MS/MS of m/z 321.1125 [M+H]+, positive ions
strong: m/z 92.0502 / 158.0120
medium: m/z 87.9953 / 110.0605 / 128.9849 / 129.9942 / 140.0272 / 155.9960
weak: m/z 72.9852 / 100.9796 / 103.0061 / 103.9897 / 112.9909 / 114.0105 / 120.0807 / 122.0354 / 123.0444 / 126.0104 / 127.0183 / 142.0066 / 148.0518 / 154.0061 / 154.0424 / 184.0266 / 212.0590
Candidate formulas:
C12H18ClFN4O3 (+0.2 ppm), C7H19Cl2FN8O (+2.9 ppm), C15H17ClN4O2 (+3.8 ppm); 67 CHNOPSFCl formulas within 10 ppm
Predicted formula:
C15H17ClN4O2
Equivalents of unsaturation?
9
Output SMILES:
Cc1cccc(OC2CCN(c3cn[nH]c(=O)c3Cl)CC2)n1
Which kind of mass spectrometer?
Bruker timsTOF Pro 2
Collision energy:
60 eV
CCS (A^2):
170.4
